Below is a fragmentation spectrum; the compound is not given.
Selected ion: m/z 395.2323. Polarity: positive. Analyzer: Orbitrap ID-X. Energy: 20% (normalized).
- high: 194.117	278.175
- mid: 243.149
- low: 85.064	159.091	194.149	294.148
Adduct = [M+H]+
Neutral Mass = 394.2256
Precursor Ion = C24H31N2O3+
Fragments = 278.175 C16H24NO3+; 243.149 C15H19N2O+; 194.117 C11H16NO2+
Formula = C24H30N2O3
Rdbe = 11
Groups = amide, methoxy, benzene ring, indole
Smiles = CCOc1ccc(C(CNC(=O)CC(C)C)c2c[nH]c3ccccc23)cc1OC
